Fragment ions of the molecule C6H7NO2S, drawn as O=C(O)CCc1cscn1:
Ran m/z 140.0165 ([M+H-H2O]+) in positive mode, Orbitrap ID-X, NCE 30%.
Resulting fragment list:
140.0161; 0.29 | 116.0161; 0.08 | 112.0211; 1.00 | 98.0055; 0.09 | 85.0103; 0.17
